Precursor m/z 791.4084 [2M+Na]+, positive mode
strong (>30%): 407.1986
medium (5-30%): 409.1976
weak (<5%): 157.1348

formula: C19H32N2O4S
groups: amide, alcohol, sulfonamide, benzene ring
smiles: Cc1c(C)c(C)c(S(=O)(=O)NC(CC(C)C)C(=O)NCCO)c(C)c1C
instrument: Bruker timsTOF Pro 2
collision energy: 60 eV
ccs: 281.8
